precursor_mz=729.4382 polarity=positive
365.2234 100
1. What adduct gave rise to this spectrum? [2M+H]+
2. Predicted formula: C23H28N2O2
3. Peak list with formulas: 365.2234 C23H29N2O2+
4. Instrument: Bruker timsTOF Pro 2
5. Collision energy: 20 eV
6. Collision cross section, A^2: 261.3
